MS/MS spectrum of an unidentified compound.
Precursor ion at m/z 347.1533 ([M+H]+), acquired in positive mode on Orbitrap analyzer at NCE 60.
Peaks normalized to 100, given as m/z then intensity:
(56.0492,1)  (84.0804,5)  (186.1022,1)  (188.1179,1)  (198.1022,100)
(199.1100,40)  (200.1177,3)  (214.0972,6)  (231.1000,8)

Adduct [M+H]+ -> M = 347.1533 - 1.0073 = 346.1460 Da
Accurate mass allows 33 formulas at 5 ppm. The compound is C17H22N4O2S (-0.9 ppm, 9 rings plus double bonds).
Product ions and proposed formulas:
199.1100 C12H13N3+, loss of C5H10NO2S
198.1022 C12H12N3+, loss of C5H11NO2S
84.0804 C5H10N+, loss of C12H13N3O2S; tetrahydropyridinium (piperidine type)
Pretty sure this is Cc1cc(C)nc(Nc2ccc(S(=O)(=O)N3CCCCC3)cc2)n1 - formula checks out as C17H22N4O2S.
